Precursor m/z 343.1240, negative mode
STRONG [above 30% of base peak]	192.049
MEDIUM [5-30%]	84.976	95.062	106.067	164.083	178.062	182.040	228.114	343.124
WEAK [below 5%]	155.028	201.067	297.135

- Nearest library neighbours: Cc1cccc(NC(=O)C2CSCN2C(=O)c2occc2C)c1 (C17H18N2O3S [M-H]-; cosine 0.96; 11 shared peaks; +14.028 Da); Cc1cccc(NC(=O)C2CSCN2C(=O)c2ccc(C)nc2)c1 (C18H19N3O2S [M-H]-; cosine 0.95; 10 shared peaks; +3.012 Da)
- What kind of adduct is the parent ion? [M-H]-
- Neutral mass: 344.1307
- Possible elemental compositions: C17H20N4O2S (+1.7 ppm), C12H26FN2O4PS (-6.4 ppm), C17H25FO2S2 (+9.5 ppm); 72 CHNOPSFCl formulas within 10 ppm
- Composition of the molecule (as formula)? C17H20N4O2S
- For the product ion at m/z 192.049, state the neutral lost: C7H9N3O
- Sum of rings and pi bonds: 10
- SMILES: Cc1ccc(NC(=O)C2CSCN2C(=O)c2cc(C)nn2C)cc1
- Instrument: Bruker timsTOF Pro 2
- Energy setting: stepped 20/40/60 eV
- CCS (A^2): 184.8
